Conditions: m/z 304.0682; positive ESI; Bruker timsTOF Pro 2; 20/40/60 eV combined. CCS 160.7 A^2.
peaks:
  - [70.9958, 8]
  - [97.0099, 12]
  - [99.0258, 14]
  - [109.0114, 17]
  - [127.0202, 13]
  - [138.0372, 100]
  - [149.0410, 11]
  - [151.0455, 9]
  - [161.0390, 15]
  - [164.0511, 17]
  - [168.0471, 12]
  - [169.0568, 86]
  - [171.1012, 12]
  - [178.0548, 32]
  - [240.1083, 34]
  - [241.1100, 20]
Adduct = [M+H]+
Precursor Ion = C12H18NO4S2+
Formula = C12H17NO4S2
Rdbe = 5
Groups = sulfonamide, morpholine, thiophene
Smiles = O=S(=O)(C1CCOC1)N1CCOC(c2cccs2)C1
